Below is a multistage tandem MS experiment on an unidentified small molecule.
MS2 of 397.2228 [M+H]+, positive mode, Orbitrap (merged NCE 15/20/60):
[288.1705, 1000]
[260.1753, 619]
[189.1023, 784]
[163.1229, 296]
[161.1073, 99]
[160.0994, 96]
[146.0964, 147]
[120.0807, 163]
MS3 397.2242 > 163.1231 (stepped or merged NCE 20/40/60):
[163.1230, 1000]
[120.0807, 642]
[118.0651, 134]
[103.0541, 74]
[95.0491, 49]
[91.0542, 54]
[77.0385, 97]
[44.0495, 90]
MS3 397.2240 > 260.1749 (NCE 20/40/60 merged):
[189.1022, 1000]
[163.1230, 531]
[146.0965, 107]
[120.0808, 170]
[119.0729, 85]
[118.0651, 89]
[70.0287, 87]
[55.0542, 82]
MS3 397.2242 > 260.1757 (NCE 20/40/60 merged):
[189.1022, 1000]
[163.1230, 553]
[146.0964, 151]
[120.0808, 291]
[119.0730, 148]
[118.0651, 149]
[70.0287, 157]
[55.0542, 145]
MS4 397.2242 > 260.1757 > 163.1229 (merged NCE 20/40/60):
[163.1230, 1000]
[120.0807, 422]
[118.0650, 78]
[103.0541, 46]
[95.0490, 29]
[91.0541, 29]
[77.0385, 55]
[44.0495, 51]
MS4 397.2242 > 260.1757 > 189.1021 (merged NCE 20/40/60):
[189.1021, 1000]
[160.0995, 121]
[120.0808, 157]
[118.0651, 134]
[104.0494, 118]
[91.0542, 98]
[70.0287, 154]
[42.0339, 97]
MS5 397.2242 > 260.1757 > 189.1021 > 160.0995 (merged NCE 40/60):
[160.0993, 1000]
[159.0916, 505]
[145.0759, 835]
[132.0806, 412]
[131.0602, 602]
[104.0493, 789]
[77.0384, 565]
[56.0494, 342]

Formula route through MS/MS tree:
C22H29N4O3+ -(C12H14N2O3)-> C10H15N2+
C22H29N4O3+ -(C7H7NO2)-> C15H22N3O+ -(C5H7NO)-> C10H15N2+
C22H29N4O3+ -(C7H7NO2)-> C15H22N3O+ -(C4H9N)-> C11H13N2O+ -(CHO)-> C10H12N2+
Formula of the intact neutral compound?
C22H28N4O3
Please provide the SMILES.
CC(C)C(NC(=O)N1CCN(c2ccccc2)CC1)C(=O)Nc1ccc(O)cc1
